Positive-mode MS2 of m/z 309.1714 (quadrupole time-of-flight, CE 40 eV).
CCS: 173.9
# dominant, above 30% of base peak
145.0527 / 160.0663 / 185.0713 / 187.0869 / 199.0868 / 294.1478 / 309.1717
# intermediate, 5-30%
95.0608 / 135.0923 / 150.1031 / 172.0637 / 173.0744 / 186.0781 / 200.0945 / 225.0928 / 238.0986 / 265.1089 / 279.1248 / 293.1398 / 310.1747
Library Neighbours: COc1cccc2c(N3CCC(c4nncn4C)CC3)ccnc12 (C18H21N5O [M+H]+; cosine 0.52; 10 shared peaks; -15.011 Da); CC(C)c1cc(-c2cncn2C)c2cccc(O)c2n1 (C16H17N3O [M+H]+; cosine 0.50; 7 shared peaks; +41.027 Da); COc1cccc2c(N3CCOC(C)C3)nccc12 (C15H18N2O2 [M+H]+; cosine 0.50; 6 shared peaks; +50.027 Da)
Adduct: [M+H]+
Formula: C18H20N4O
Precursor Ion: C18H21N4O+
Neutral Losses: CH3 (a methyl radical) to 294.1478
Rdbe: 11
Smiles: COc1cccc2c(N3CCC(c4ccn[nH]4)CC3)ccnc12
Name: 8-methoxy-4-[4-(1H-pyrazol-5-yl)piperidin-1-yl]quinoline
